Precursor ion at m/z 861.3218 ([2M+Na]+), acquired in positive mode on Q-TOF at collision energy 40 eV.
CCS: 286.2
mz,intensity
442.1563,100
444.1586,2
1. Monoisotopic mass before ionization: 419.1667
2. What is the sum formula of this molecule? C24H25N3O2S
